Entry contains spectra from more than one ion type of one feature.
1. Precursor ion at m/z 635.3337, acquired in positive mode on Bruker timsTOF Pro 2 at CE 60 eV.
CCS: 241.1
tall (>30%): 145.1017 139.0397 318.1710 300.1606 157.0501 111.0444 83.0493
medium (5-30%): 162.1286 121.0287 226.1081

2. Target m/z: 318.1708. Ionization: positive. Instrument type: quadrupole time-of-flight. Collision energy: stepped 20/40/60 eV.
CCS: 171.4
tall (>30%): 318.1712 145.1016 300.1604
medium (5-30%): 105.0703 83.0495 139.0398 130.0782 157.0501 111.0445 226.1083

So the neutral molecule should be 317.1632 from 635.3337 as [2M+H]+, 317.1635 from 318.1708 as [M+H]+.
FORMULA: C18H23NO4
FRAGMENTS: from the [2M+H]+ precursor, 318.1710 C18H24NO4+; 300.1606 C18H22NO3+; 157.0501 C7H9O4+; 145.1017 C11H13+; 139.0397 C7H7O3+
SMILES: Cc1ccccc1C1CCCN1C(=O)C1=CC(O)C(O)C(O)C1
NAME: (1R,2S,3R)-5-[2-(2-methylphenyl)pyrrolidine-1-carbonyl]cyclohex-4-ene-1,2,3-triol
